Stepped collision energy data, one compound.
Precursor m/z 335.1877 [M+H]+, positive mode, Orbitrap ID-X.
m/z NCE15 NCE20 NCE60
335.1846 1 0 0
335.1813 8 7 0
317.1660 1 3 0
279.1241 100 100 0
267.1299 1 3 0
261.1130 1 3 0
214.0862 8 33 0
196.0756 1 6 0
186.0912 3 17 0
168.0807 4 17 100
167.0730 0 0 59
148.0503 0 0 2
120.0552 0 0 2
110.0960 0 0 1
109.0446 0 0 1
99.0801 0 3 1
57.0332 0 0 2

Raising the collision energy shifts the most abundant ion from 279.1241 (C16H15N4O+) to 168.0807 (C12H10N+).
Which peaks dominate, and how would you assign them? 279.1241 C16H15N4O+, 168.0807 C12H10N+, 167.0730 C12H9N+
Q: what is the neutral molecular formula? C20H22N4O
Canonical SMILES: CC(C)(C)n1nccc1NC(=O)c1nc2ccccc2cc1C1CC1
